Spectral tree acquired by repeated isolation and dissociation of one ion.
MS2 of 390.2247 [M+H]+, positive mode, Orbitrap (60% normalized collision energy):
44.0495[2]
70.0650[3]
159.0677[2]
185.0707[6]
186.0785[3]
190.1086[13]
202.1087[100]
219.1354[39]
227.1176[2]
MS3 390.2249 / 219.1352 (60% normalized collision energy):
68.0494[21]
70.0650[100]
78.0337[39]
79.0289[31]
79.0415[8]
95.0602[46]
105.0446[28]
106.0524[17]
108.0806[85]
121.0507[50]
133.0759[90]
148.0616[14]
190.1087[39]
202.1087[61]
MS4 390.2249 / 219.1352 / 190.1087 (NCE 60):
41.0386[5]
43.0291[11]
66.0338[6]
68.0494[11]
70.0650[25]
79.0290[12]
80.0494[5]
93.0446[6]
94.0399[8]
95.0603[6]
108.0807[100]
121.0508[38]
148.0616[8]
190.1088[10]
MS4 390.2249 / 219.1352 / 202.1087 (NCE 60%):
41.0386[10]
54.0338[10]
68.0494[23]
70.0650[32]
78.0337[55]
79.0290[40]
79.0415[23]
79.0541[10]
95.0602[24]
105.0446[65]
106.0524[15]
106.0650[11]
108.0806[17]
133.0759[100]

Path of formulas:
C18H28N7O3+, minus C8H13NO3 gives C10H15N6+, minus CH3N gives C9H12N5+
C18H28N7O3+, minus C8H13NO3 gives C10H15N6+, minus H3N gives C10H12N5+
Formula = C18H27N7O3
Smiles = CC(NC(=O)OC(C)(C)C)C(=O)NCc1nnc2ccc(N3CCCC3)nn12
